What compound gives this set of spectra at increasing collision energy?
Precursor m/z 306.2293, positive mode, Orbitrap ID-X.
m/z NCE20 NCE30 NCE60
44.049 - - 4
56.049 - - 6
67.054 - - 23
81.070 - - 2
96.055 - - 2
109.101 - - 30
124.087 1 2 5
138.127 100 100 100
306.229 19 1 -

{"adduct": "[M+H]+", "formula": "C16H27N5O", "smiles": "CCn1nc(C)c(CNC(=O)C2NCCC3CCCCC32)n1", "name": "N-[(2-ethyl-5-methyl-2H-1,2,3-triazol-4-yl)methyl]-decahydroisoquinoline-1-carboxamide"}
